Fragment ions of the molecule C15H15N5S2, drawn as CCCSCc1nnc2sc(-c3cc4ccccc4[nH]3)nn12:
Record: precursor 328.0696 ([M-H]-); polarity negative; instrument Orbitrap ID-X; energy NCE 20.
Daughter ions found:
(141.046 86)|(155.049 21)|(253.042 51)|(328.069 999).
